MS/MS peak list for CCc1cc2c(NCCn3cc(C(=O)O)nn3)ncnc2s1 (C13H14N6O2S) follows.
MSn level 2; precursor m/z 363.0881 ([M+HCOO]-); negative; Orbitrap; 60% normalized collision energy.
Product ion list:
Large (above 30% of base peak): [68.0249]
Medium (5-30%): [204.0592,177.0486,150.0252,112.0148,40.0188]
Small (below 5%): [178.0438,44.9977]
